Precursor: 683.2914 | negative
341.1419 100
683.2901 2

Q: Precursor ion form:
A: [2M-H]-
Q: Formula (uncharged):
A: C18H19FN4O2
Q: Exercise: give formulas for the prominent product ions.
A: 341.1419 C18H18FN4O2-
Q: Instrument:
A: Bruker timsTOF Pro 2
Q: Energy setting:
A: 20 eV
Q: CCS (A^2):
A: 268.4
